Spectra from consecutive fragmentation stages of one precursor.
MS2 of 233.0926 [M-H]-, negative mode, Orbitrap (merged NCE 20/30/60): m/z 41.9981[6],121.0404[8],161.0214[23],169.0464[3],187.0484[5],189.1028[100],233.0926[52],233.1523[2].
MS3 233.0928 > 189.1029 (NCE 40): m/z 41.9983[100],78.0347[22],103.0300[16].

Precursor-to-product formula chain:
C12H13N2O3- -(CO2)-> C11H13N2O-
What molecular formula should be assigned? C12H14N2O3. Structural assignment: O=C(O)C1CCCN(C(=O)c2ccccn2)C1.
